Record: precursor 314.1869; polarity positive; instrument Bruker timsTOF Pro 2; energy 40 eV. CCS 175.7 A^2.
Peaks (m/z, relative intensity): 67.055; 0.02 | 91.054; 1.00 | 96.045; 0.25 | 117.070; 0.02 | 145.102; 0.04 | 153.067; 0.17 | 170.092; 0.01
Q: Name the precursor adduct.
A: [M+H]+
Q: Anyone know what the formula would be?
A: C18H23N3O2
Q: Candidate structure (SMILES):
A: Cn1cc(CNC(c2ccccc2)C2CCC2)c(=O)n(C)c1=O
